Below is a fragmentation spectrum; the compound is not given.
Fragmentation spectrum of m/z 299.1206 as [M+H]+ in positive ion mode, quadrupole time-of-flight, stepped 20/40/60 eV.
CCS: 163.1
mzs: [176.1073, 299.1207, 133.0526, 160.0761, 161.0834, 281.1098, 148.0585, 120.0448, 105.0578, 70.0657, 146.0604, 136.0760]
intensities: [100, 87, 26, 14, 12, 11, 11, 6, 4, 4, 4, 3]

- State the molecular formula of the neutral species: C14H16F2N2O3
- Enter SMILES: COc1ccccc1N1CCCC(NC(=O)C(F)F)C1=O
- Name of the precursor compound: 2,2-difluoro-N-[1-(2-methoxyphenyl)-2-oxopiperidin-3-yl]acetamide
